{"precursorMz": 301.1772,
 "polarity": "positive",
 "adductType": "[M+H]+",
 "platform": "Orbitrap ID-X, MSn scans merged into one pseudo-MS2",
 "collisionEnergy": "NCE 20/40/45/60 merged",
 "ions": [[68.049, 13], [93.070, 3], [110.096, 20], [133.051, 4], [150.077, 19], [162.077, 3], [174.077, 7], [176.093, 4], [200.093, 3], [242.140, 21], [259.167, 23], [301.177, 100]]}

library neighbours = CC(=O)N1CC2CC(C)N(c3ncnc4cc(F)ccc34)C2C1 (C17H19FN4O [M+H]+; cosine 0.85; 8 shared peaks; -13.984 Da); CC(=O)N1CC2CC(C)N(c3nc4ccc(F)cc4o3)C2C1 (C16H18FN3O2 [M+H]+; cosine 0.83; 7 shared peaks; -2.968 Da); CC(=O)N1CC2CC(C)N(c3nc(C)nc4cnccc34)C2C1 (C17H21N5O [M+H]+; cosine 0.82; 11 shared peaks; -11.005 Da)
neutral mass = 300.1699
formula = C15H20N6O
fragments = 259.167 C13H19N6+; 242.140 C13H16N5+; 176.093 C8H10N5+; 174.077 C8H8N5+; 150.077 C6H8N5+; 133.051 C6H5N4+; 110.096 C7H12N+; 68.049 C4H6N+
neutral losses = C2H2O (ketene) to 259.167
smiles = CC(=O)N1CC2CC(C)N(c3ncnc4ncn(C)c34)C2C1
name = 1-[2-methyl-1-(7-methyl-7H-purin-6-yl)-octahydropyrrolo[2,3-c]pyrrol-5-yl]ethan-1-one
